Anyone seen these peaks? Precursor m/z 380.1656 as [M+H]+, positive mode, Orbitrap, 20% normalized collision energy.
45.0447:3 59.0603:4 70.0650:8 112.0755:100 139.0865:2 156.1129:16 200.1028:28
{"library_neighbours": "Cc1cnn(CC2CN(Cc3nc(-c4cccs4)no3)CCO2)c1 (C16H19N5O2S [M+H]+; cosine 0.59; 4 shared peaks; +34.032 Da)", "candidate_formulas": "C17H30ClNO4S (-0.2 ppm), C20H27Cl2N3 (+0.3 ppm), C10H25Cl2F2N9 (+1.4 ppm), C14H25N3O9 (-2.0 ppm), C16H28ClFN3O2P (-2.2 ppm); 39 CHNOPSFCl formulas within 5 ppm", "formula": "C14H25N3O9", "fragments": "200.1028 C8H14N3O3+; 156.1129 C7H14N3O+; 112.0755 C6H10NO+; 70.0650 C4H8N+; 59.0603 C2H7N2+", "class": "Organic oxygen compounds > Organooxygen compounds > Carbohydrates and carbohydrate conjugates", "name": "Kasuminl", "smiles": "CC1OC(OC2C(O)C(O)C(O)C(O)C2O)C(N)CC1N=C(N)C(=O)O", "main_genus": "Streptomyces"}
